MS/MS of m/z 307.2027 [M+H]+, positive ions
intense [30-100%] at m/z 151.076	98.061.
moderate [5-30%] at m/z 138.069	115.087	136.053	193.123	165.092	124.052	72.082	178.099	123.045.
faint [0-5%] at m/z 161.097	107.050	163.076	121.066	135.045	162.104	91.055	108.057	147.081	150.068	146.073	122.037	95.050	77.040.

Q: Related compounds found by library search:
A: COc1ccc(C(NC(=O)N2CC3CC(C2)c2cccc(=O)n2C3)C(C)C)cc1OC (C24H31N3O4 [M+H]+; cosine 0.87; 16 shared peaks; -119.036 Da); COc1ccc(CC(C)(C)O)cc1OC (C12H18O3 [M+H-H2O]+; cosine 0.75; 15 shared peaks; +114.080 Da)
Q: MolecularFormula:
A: C17H26N2O3
Q: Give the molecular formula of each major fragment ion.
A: 193.123 C12H17O2+, 165.092 C10H13O2+, 138.069 C8H10O2+, 136.053 C8H8O2+, 124.052 C7H8O2+, 115.087 C5H11N2O+, 98.061 C5H8NO+, 72.082 C4H10N+
Q: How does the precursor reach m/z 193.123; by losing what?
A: C5H10N2O
Q: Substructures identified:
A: methoxy; urea; benzene ring; pyrrolidine
Q: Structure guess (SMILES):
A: N1(C(=O)NCC(C)(C)c2ccc(OC)c(OC)c2)CCCC1
Q: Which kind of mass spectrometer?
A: Bruker timsTOF Pro 2
Q: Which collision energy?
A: 40 eV
Q: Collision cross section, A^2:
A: 173.4
